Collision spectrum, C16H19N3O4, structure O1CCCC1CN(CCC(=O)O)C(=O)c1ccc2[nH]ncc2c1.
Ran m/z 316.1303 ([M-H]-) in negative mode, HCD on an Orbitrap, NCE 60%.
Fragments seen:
41.9981:26[CNO-] 117.0453:100[C7H5N2-] 160.0511:19[C8H6N3O-] 244.1085:6[C13H14N3O2-]
